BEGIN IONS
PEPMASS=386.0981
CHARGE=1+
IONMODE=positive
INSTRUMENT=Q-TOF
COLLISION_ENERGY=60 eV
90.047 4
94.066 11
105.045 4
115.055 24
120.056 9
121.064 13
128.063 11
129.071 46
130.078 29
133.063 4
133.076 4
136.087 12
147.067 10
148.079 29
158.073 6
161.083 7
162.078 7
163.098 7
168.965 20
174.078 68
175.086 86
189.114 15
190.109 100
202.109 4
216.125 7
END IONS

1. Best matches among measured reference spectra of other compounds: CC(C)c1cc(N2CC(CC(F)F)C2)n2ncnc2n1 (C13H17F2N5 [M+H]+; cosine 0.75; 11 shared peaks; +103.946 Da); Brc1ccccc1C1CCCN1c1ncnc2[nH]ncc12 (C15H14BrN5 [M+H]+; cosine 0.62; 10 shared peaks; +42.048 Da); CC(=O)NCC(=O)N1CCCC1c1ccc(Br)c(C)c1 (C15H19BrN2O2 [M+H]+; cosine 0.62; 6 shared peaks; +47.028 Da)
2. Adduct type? [M+H]+
3. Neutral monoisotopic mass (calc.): 385.0902
4. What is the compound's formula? C18H20BrN5
5. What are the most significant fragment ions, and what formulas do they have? 190.109 C9H12N5+, 189.114 C10H13N4+, 175.086 C8H9N5+, 174.078 C8H8N5+, 168.965 C7H6Br+, 130.078 C10H10+, 129.071 C10H9+, 115.055 C9H7+
6. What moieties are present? benzene ring; pyrimidine; aryl bromide
7. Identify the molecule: 3-[(2-bromophenyl)methyl]-1-[5-(propan-2-yl)-[1,2,4]triazolo[1,5-a]pyrimidin-7-yl]azetidine
8. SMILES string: CC(C)c1cc(N2CC(Cc3ccccc3Br)C2)n2ncnc2n1
